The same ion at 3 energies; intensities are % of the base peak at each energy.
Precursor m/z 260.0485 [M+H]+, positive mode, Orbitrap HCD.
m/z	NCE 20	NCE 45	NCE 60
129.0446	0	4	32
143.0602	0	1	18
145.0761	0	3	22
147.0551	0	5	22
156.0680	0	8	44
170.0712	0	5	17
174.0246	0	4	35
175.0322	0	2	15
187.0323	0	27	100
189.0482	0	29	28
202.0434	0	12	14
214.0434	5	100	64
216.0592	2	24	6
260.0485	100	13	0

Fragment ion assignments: 216.0592 C11H10N3S+, 214.0434 C11H8N3S+, 202.0434 C10H8N3S+, 147.0551 C8H7N2O+, 143.0602 C9H7N2+, 129.0446 C8H5N2+
Proposed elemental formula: C12H9N3O2S
Predicted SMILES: O=C([O-])C[n+]1c(-c2cscn2)[nH]c2ccccc21
